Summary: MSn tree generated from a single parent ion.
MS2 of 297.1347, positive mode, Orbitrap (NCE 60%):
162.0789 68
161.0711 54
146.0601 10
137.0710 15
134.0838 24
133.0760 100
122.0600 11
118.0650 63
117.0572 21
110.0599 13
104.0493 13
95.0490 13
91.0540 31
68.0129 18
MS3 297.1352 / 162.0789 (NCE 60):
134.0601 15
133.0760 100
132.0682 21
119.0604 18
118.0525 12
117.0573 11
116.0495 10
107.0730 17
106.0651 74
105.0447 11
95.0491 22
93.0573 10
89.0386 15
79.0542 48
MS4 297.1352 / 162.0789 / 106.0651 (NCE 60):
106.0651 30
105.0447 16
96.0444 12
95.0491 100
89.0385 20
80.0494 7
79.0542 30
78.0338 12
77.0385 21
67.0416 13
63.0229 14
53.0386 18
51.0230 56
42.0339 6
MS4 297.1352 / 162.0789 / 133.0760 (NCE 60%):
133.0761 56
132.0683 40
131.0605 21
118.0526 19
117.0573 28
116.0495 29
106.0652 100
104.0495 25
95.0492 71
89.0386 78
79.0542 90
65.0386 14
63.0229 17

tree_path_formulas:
C16H17N4O2+, minus C7H7N2O gives C9H10N2O+, minus C2H2NO gives C7H8N+
C16H17N4O2+, minus C7H7N2O gives C9H10N2O+, minus CHO gives C8H9N2+
adduct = [M+H]+
formula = C16H16N4O2
smiles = Cc1cc(N=Nc2ccc3c(c2)CCC(=O)N3)c(N)cc1O
